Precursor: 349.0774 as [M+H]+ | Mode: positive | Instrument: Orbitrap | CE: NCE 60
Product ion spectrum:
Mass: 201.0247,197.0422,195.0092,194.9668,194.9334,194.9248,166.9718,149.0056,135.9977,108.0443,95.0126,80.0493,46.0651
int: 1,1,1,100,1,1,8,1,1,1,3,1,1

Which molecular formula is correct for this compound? C17H17ClN2O2S. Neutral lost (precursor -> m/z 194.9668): C8H14N2O. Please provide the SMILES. CN(C)C(CNC(=O)c1sc2ccccc2c1Cl)c1ccco1.
